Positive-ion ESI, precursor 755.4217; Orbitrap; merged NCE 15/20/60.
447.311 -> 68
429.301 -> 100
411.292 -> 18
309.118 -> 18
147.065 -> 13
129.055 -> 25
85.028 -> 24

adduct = [M+H]+
formula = C39H62O14
class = Lipids and lipid-like molecules / Steroids and steroid derivatives
smiles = CC1CCC2(OC1)OC1CC3C4CC(=O)C5CC(OC6OC(CO)C(O)C(O)C6OC6OC(C)C(O)C(O)C6O)CCC5(C)C4CCC3(C)C1(O)C2C
name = 25(R)-3
